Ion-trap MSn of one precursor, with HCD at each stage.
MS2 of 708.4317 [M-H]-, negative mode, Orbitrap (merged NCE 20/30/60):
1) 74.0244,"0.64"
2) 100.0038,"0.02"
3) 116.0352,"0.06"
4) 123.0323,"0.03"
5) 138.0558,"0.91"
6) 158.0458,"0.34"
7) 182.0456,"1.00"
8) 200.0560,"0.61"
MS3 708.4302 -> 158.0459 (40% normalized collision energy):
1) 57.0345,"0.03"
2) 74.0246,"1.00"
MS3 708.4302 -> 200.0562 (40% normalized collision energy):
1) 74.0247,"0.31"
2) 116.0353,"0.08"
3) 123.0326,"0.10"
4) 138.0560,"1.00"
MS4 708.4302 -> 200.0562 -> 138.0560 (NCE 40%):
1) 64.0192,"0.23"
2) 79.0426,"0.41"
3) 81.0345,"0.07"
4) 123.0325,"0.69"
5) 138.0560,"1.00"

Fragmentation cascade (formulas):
C38H62NO11- -(C32H54O7)-> C6H8NO4-
C38H62NO11- -(C30H52O6)-> C8H10NO5- -(CH2O3)-> C7H8NO2-
Question: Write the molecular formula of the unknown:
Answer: C38H63NO11
Question: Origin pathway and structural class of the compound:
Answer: Terpenoids; Triterpenoids
Question: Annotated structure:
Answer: CC(O)(CC(=O)NCC(=O)O)CC(=O)OC1C(O)CC2(C)C3=C(CCC2C1(C)C)C1(C)CCC(C(CO)CCC(O)C(C)(C)O)C1(C)C(O)C3
Question: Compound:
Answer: Fasciculic acid C
